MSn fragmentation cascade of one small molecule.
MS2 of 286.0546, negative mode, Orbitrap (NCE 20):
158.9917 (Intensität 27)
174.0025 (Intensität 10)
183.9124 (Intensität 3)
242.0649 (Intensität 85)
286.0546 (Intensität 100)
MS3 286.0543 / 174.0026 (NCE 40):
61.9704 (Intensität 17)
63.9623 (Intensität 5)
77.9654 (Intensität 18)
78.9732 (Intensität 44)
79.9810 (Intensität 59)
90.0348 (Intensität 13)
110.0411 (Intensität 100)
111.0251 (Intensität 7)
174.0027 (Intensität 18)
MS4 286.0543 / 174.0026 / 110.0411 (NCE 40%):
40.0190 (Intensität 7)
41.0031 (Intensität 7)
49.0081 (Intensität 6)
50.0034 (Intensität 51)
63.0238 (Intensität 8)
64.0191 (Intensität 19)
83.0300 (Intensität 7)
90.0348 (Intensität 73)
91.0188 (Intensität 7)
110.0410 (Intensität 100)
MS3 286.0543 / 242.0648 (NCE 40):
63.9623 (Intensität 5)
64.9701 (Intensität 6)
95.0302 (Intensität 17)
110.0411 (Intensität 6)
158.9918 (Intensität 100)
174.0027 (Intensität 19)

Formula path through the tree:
C12H13FNO4S-, minus C6H8O2 gives C6H5FNO2S-
C12H13FNO4S-, minus CO2 gives C11H13FNO2S-
Q: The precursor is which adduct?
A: [M-H]-
Q: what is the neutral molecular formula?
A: C12H14FNO4S
Q: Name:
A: 1-[(4-fluorophenyl)sulfonyl]-4-piperidinecarboxylic acid
Q: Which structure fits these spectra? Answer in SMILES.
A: O=C(O)C1CCN(S(=O)(=O)c2ccc(F)cc2)CC1
